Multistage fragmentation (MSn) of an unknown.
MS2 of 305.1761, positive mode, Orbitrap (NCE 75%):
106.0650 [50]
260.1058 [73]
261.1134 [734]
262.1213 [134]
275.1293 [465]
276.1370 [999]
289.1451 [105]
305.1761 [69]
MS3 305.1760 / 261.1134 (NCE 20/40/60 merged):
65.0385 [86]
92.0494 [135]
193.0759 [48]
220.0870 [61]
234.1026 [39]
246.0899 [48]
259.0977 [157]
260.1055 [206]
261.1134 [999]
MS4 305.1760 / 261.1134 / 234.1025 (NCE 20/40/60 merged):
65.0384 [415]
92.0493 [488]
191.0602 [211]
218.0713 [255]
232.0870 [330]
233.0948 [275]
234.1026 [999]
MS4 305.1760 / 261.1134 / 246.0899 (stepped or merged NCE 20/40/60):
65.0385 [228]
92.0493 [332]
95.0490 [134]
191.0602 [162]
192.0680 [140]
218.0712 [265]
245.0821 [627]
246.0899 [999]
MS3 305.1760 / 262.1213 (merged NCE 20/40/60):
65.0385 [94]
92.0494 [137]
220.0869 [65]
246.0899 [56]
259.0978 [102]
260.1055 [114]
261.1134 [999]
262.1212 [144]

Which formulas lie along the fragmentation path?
C19H21N4+, minus C3H8 gives C16H13N4+, minus CHN gives C15H12N3+
C19H21N4+, minus C3H8 gives C16H13N4+, minus CH3 gives C15H10N4+
C19H21N4+, minus C3H7 gives C16H14N4+
1. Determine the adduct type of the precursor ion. [M+H]+
2. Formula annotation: C19H20N4
3. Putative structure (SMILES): CCCc1nc2c(C)cc(-c3nc4ccccc4n3C)cc2[nH]1
